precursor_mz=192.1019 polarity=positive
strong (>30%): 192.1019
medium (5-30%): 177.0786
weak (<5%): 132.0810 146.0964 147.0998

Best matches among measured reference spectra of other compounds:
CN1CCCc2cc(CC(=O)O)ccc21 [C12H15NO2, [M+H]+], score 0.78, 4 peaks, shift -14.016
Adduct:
[M+H]+
Based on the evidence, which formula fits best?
C11H13NO2
Fragment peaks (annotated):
177.0786 C10H11NO2+; 132.0810 C9H10N+
Compound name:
2-(1-methyl-2,3-dihydro-1H-indol-5-yl)acetic acid
SMILES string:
c1c(CC(=O)O)ccc2c1CCN2C
Which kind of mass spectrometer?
Orbitrap ID-X
Energy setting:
20% (normalized)
